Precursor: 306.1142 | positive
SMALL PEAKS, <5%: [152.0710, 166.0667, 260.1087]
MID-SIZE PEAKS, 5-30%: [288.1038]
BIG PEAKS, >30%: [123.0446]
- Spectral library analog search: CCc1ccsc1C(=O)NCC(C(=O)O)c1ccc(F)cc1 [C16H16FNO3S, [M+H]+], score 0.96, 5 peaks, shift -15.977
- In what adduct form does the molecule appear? [M+H]+
- Formula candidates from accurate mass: C16H16FNO4 (+1.9 ppm), C17H12FN5 (-2.5 ppm), C13H21Cl2N3O (+2.5 ppm), C14H13F2N5O (-6.2 ppm); 44 CHNOPSFCl formulas within 10 ppm
- Best-fit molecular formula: C16H16FNO4
- Main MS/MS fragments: 288.1038 C16H15FNO3+, 260.1087 C15H15FNO2+, 166.0667 C9H9FNO+, 123.0446 C7H7O2+
- Parent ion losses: H2O (water) to 288.1038, CH2O2 (formic acid (or H2O + CO)) to 260.1087
- Predicted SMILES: c1(CC)occc1C(=O)NCC(C(=O)O)c1ccc(F)cc1
- Instrument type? Bruker timsTOF Pro 2
- CE: 20 eV
- Collision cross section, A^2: 168.3
